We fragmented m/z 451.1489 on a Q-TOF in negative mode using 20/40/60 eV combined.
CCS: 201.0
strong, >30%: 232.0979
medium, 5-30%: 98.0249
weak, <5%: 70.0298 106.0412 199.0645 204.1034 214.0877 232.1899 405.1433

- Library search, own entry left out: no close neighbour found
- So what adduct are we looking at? [M+HCOO]-
- What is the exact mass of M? 406.1504
- Anyone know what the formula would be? C21H21F3N2O3
- Peak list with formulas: 405.1433 C21H20F3N2O3-; 232.0979 C13H14NO3-; 98.0249 C4H4NO2-
- SMILES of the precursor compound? COc1ccc(CCNC(=O)C2CC(=O)N(c3cccc(C(F)(F)F)c3)C2)cc1
